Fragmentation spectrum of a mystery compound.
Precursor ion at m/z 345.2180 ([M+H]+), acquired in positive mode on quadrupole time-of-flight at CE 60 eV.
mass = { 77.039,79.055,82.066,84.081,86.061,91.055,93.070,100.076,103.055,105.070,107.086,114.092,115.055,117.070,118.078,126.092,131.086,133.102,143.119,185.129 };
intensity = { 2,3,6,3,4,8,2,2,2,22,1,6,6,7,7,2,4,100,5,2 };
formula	C20H28N2O3
smiles	CC(=O)N1CCOC2CCN(C(=O)Cc3c(C)cc(C)cc3C)CC21
